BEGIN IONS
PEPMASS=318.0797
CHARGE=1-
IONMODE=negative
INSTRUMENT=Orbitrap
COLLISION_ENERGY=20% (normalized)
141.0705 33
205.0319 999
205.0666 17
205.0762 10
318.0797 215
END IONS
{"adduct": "[M-H]-", "candidate_formulas": "C13H15F2NO6 (+0.7 ppm), C10H20Cl2FN3O3 (+1.3 ppm), C16H17NO4S (-2.7 ppm); 30 CHNOPSFCl formulas within 5 ppm", "formula": "C16H17NO4S", "fragments": "205.0319 C11H9O2S-; 141.0705 C11H9-", "groups": "carboxylic acid; sulfonamide; benzene ring; pyrrolidine", "smiles": "Cc1ccc(S(=O)(=O)N2CCCC2C(=O)O)c2ccccc12"}
